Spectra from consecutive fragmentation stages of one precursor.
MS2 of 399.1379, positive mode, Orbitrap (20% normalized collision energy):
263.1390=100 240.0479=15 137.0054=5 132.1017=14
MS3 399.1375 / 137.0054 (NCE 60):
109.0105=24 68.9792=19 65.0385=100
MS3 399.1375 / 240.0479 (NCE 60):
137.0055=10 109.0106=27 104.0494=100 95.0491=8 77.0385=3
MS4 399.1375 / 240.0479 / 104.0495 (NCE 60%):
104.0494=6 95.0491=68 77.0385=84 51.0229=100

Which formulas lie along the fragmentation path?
C21H23N2O4S+, minus C7H13NO3 gives C14H10NOS+, minus C7H4OS gives C7H6N+
Which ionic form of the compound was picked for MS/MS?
[M+H]+
MolecularFormula:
C21H22N2O4S
Deduced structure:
O=C(C(c1ccccc1)n1sc2ccccc2c1=O)N1CC(CO)C(CO)C1
